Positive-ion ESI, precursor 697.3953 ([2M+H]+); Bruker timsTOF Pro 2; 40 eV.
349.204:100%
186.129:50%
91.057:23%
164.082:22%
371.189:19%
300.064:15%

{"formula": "C21H24N4O", "groups": "urea, benzene ring, pyrrolidine, pyrazole", "smiles": "Cn1cc(NC(=O)N2C3C=C(c4ccccc4)CC2CC3)c(C2CC2)n1", "name": "N-(3-cyclopropyl-1-methyl-1H-pyrazol-4-yl)-3-phenyl-8-azabicyclo[3.2.1]oct-2-ene-8-carboxamide"}
